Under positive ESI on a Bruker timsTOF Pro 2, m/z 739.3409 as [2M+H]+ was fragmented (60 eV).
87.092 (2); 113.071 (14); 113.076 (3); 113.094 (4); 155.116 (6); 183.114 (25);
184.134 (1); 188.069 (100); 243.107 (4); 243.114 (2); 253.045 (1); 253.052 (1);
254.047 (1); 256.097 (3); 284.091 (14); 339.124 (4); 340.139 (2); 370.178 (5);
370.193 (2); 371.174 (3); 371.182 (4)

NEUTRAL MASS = 369.1664
FORMULA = C18H22F3N3O2
FRAGMENTS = 155.116 C8H15N2O+; 113.071 C5H9N2O+
SMILES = CN1C(=O)CCC(C(=O)N2CCNCC2)C1c1ccc(C(F)(F)F)cc1
NAME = 1-methyl-5-(piperazine-1-carbonyl)-6-[4-(trifluoromethyl)phenyl]piperidin-2-one
